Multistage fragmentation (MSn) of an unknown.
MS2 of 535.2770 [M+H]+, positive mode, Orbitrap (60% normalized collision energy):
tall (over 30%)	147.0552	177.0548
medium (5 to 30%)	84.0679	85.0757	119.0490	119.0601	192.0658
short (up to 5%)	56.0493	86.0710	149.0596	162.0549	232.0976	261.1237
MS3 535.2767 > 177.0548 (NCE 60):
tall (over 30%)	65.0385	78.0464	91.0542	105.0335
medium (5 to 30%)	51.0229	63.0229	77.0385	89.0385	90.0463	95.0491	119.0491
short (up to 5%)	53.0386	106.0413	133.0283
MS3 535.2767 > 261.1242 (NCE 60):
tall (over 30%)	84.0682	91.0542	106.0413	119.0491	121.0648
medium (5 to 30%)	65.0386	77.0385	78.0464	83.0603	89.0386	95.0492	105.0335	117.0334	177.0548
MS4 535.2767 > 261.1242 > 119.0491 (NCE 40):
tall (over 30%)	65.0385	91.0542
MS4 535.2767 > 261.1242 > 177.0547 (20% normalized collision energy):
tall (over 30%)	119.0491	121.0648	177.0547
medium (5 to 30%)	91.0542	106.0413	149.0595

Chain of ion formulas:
C27H35N8O4+ -(C17H26N8O)-> C10H9O3+
C27H35N8O4+ -(C13H18N6O)-> C14H17N2O3+ -(C6H10N2O2)-> C8H7O+
C27H35N8O4+ -(C13H18N6O)-> C14H17N2O3+ -(C4H8N2)-> C10H9O3+
formula: C27H34N8O4
smiles: N=C(N)c1ccc(C(=O)N2CCN(C(=O)c3cc(CN4CCN(C(=N)N)CC4)cc(C(=O)OC)c3)CC2)cc1
